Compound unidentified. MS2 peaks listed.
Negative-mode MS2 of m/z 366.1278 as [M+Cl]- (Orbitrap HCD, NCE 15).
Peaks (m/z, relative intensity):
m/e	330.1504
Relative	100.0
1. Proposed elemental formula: C15H21N7S
2. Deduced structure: CC(C)c1cc(-c2nn3c(CN4CCCCC4)nnc3s2)n[nH]1
